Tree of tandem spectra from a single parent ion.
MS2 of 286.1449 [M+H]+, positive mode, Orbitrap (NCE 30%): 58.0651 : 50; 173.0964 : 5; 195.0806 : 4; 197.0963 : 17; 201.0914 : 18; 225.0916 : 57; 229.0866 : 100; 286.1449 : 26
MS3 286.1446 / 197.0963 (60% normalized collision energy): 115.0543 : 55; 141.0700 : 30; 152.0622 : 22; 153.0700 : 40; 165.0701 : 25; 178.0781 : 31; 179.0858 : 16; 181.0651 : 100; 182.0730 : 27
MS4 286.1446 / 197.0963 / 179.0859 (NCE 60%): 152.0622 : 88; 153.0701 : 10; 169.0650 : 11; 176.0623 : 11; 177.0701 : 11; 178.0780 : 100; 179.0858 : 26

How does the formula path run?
C17H20NO3+, minus C3H7NO2 gives C14H13O+, minus H2O gives C14H11+
1. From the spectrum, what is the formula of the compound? C17H19NO3
2. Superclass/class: Galanthamine-type amaryllidaceae alkaloids
3. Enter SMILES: COc1ccc2c3c1OC1CC(=O)C=CC31CCN(C)C2
4. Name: Galanthaminone
5. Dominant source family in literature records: Amaryllidaceae
